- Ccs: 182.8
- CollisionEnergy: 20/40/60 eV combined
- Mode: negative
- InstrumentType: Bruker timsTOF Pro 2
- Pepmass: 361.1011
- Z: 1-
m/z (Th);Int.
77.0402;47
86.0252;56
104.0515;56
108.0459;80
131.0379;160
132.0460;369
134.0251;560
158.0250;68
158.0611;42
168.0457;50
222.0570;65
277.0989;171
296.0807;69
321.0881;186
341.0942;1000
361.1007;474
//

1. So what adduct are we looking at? [M-H]-
2. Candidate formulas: C11H16F2N8O2S (-0.3 ppm), C18H16F2N2O4 (+1.6 ppm), C11H22O13 (+6.5 ppm); 119 CHNOPSFCl formulas within 10 ppm
3. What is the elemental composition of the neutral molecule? C18H16F2N2O4
4. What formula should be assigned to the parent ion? C18H15F2N2O4-
5. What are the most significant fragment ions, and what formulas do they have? 341.0942 C18H14FN2O4-; 321.0881 C18H13N2O4-; 134.0251 C7H4NO2-; 132.0460 C8H6NO-; 131.0379 C8H5NO-
6. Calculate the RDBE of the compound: 11
7. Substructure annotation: amide; carbamate; benzene ring
8. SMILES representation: c1c(C(=O)Nc2ccccc2OCC(F)F)cccc1N1CCOC1=O
9. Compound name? N-[2-(2,2-difluoroethoxy)phenyl]-3-(2-oxo-1,3-oxazolidin-3-yl)benzamide
